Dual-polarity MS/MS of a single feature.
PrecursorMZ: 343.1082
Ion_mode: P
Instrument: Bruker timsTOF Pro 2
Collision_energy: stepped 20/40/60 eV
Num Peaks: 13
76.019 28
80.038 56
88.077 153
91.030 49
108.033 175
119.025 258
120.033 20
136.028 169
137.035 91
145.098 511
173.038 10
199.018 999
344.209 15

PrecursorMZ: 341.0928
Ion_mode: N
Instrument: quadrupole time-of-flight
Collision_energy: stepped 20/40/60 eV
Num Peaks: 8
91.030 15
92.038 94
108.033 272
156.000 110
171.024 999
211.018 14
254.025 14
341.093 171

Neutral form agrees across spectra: 342.1009 from 343.1082 as [M+H]+; 342.1001 from 341.0928 as [M-H]-.
1. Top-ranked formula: C13H18N4O5S
2. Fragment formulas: from the [M+H]+ precursor, 199.018 C7H7N2O3S+; 145.098 C6H13N2O2+; 136.028 C6H4N2O2+; 119.025 C6H3N2O+; 108.033 C5H4N2O+
3. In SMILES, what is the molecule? CS(=O)(=O)c1ccc(NC(=O)NCC(=O)N2CCOCC2)cn1
